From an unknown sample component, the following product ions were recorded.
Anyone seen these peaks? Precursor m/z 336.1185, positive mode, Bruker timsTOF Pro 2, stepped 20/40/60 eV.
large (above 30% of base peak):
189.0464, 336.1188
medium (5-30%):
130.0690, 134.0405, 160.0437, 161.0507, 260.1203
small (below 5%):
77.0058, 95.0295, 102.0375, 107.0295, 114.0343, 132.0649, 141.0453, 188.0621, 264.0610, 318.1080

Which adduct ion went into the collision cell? [M+H]+. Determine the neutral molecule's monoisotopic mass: 335.1104. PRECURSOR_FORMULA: C16H19FN3O2S+. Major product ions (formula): 260.1203 C14H15FN3O+; 189.0464 C10H6FN2O+; 161.0507 C9H6FN2+; 160.0437 C6H10NO2S+; 130.0690 C6H12NS+. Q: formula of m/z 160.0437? C6H10NO2S+. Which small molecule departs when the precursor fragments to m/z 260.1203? C2H4OS. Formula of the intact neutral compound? C16H18FN3O2S. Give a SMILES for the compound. CC1(C)CN(C(=O)c2ccn(-c3ccc(F)cc3)n2)CCS1=O.
